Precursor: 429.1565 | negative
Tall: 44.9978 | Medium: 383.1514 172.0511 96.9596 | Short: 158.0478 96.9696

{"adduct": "[M+HCOO]-", "candidate_formulas": "C15H24N6O4S (+0.8 ppm), C23H20N4O2 (-0.9 ppm), C18H23F3N4S (-3.3 ppm), C16H25FN6S2 (+4.4 ppm); 49 CHNOPSFCl formulas within 5 ppm", "formula": "C23H20N4O2", "fragments": "383.1514 C23H19N4O2-; 172.0511 C9H6N3O-", "rdbe": "16", "smiles": "O=C(NCCCn1nc(-c2ccncc2)ccc1=O)c1ccc2ccccc2c1", "instrument": "Orbitrap ID-X", "collision_energy": "NCE 15/20/60 merged"}
